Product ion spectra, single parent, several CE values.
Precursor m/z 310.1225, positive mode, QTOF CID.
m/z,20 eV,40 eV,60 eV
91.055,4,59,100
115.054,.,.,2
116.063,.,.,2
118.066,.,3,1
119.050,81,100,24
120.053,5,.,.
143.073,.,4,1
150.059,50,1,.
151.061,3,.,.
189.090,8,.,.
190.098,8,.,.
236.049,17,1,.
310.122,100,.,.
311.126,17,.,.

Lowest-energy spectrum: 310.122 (C14H20N3O3S+) on top. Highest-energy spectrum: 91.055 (C7H7+) on top.
What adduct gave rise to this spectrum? [M+H]+
Assign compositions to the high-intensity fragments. 236.049 C10H10N3O2S+; 150.059 C5H12NO2S+; 91.055 C7H7+
Which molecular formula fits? C14H19N3O3S
What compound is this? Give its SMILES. CCCCS(=O)(=O)NCc1noc(-c2ccccc2C)n1
Exam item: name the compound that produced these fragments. N-{[5-(2-methylphenyl)-1,2,4-oxadiazol-3-yl]methyl}butane-1-sulfonamide
